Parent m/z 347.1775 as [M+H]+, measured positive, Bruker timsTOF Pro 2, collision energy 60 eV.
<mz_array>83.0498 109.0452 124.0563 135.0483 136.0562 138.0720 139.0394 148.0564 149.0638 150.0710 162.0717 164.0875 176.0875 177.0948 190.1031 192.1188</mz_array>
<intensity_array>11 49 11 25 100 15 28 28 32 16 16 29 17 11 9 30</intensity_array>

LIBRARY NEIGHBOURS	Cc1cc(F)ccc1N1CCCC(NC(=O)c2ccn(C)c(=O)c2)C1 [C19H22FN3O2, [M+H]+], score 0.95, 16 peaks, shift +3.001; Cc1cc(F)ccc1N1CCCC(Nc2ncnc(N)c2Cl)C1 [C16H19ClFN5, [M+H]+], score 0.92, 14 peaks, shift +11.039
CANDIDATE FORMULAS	C19H23FN2O3 (+2.8 ppm), C17H25F3N2S (+3.4 ppm), C10H28FN6O2PS (-4.0 ppm), C15H22N8S (+4.1 ppm); 56 CHNOPSFCl formulas within 10 ppm
FORMULA	C19H23FN2O3
SMILES	Cc1cc(F)ccc1N1CCCC(NC(=O)c2oc(CO)cc2C)C1
